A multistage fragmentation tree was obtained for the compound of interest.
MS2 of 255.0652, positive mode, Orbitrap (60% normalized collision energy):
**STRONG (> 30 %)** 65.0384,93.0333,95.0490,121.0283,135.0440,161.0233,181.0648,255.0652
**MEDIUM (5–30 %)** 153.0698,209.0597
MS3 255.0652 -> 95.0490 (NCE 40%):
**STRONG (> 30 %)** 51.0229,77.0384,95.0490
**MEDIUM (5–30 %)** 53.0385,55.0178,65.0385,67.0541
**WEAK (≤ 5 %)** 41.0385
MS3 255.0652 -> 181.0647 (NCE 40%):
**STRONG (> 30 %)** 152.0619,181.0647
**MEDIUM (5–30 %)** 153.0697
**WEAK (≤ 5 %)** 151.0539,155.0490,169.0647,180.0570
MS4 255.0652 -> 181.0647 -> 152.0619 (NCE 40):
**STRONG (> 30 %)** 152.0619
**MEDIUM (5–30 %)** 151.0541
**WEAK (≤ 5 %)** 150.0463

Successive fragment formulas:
C15H11O4+ -(C9H4O3)-> C6H7O+
- What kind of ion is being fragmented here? [M+H]+
- Which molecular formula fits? C15H10O4
- Elucidated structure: O=c1cc(-c2ccc(O)c(O)c2)oc2ccccc12
- Identified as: 3',4'-Dihydroxyflavone
